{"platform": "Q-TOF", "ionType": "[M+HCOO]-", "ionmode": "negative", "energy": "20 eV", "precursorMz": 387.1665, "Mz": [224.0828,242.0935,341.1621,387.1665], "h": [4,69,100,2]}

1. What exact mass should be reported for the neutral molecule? 342.1692
2. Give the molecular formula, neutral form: C18H22N4O3
3. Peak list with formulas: 341.1621 C18H21N4O3-, 242.0935 C13H12N3O2-, 224.0828 C13H10N3O-
4. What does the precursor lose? CH2O2 (formic acid from the adduct) to 341.1621
5. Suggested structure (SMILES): C(=O)(N1CCCC1)C1(O)CCCN(C(=O)c2ccc3cncn3c2)C1
